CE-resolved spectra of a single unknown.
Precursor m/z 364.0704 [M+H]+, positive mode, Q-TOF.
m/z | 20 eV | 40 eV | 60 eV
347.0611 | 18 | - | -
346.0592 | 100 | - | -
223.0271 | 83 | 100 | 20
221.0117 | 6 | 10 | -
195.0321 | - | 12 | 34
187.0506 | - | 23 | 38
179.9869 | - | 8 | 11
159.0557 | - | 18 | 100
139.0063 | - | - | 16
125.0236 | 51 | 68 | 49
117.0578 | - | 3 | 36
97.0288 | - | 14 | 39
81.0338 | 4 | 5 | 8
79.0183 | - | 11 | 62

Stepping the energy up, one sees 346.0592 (C16H13ClN3O4+) lose its lead to 159.0557 (C9H7N2O+).
Write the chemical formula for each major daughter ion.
346.0592 C16H13ClN3O4+; 223.0271 C10H8ClN2O2+; 221.0117 C10H6ClN2O2+; 195.0321 C9H8ClN2O+; 187.0506 C10H7N2O2+; 179.9869 C8H3ClNO2+; 159.0557 C9H7N2O+; 139.0063 C6H4ClN2+
Suggest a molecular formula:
C16H14ClN3O5
SMILES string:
O=C(NCc1ccc(C(=O)O)o1)c1ccc(Cl)c(N2CCNC2=O)c1
